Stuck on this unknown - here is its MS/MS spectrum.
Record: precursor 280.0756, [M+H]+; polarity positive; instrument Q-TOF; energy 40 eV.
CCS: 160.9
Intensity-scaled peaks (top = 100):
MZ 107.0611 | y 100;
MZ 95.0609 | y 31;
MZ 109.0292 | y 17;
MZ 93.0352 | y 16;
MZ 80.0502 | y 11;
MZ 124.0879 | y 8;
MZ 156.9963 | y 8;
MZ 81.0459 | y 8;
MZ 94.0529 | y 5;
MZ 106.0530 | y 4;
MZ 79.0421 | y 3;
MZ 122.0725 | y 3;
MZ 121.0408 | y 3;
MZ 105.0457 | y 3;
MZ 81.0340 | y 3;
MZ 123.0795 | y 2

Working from [M+H]+: M = 280.0756 - 1.0073 = 279.0683 Da.
Against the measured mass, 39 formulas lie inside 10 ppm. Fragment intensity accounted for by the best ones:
C12H11ClFN5 -1.4 ppm, 100%
C12H13N3O3S +2.0 ppm, 100%
C7H8F3N7O2 -3.0 ppm, 100%
C9H11F2N3O5 +5.9 ppm, 100%
The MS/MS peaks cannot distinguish C12H13N3O3S from C12H11ClFN5. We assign C12H13N3O3S (+2.0 ppm error, RDBE 8).
Can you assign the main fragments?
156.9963 C6H5O3S+, loss of C6H9N3
124.0879 C6H10N3+, loss of C6H4O3S
107.0611 C6H7N2+, loss of C6H7NO3S
106.0530 C6H6N2+, loss of C6H8NO3S
95.0609 C5H7N2+, loss of C7H7NO3S
94.0529 C5H6N2+, loss of C7H8NO3S
93.0352 C6H5O+, loss of C6H9N3O2S
81.0459 C4H5N2+, loss of C8H9NO3S
80.0502 C5H6N+, loss of C7H8N2O3S
Here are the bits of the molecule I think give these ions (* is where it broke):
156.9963 *S(=O)(=O)c1ccccc1O
124.0879 *N1CC(c2cc[nH]n2)C1
107.0611 *CC(C*)c1cc[nH]n1
106.0530 *CC(C*)c1cc[nH]n1
Structure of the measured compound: 2-{[3-(1H-pyrazol-3-yl)azetidin-1-yl]sulfonyl}phenol, C12H13N3O3S, O=S(=O)(c1ccccc1O)N1CC(c2cc[nH]n2)C1.
